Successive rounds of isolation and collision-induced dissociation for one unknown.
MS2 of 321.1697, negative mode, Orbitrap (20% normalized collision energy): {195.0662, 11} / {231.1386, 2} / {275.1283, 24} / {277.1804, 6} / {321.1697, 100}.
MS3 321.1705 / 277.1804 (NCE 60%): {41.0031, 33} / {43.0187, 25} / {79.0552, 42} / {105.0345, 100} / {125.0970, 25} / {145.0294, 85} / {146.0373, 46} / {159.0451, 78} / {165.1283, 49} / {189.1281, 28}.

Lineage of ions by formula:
C18H25O5-, minus CO2 gives C17H25O3-
{"adduct": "[M-H]-", "formula": "C18H26O5", "class": "Carbonyl compounds", "name": "Cytosporone b", "smiles": "CCCCCCCC(=O)c1c(O)cc(O)cc1CC(=O)OCC", "main_family": "Diaporthaceae"}
